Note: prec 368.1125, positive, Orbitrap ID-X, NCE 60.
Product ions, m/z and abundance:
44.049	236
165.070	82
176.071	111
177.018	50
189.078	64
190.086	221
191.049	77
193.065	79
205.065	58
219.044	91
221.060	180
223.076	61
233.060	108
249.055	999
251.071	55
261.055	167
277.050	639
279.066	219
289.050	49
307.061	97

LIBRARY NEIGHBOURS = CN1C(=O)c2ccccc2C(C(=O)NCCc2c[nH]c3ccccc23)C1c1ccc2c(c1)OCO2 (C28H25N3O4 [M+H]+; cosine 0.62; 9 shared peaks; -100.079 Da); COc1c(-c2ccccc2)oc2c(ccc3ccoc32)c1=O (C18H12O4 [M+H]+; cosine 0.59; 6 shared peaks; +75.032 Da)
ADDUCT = [M+H]+
NEUTRAL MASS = 367.1056
CANDIDATE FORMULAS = C20H17NO6 (-1.0 ppm), C15H18ClN5O4 (+1.3 ppm), C11H16F3N7O2S (+3.8 ppm); 54 CHNOPSFCl formulas within 5 ppm
FORMULA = C20H17NO6
PRECURSOR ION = C20H18NO6+
FRAGMENTS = 279.066 C17H11O4+, 277.050 C17H9O4+, 261.055 C17H9O3+, 249.055 C16H9O3+, 221.060 C15H9O2+, 190.086 C11H12NO2+, 176.071 C10H10NO2+, 44.049 C2H6N+
CLASS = Phthalide isoquinolines
GROUPS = lactone; tertiary amine; benzene ring
SMILES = c12c(ccc3c1OCO3)C(C1c3cc4c(cc3CCN1C)OCO4)OC2=O
NAME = bicuculline
